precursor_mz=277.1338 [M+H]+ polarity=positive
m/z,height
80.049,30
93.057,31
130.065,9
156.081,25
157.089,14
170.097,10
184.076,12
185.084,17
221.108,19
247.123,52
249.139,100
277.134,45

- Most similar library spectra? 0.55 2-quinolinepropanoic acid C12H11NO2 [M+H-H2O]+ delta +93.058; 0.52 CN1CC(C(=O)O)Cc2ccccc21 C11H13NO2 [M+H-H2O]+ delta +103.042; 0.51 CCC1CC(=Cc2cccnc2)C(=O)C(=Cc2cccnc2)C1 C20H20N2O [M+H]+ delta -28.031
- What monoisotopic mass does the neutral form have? 276.1263
- Suggest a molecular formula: C18H16N2O
- Exercise: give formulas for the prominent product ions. 249.139 C17H17N2+, 247.123 C17H15N2+, 80.049 C5H6N+
- Ontology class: Organoheterocyclic compounds / Pyridines and derivatives
- Which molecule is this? SC66
- Which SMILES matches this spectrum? O=C1C(=Cc2ccncc2)CCCC1=Cc1ccncc1
- Instrument: Orbitrap ID-X
- Energy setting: NCE 45%
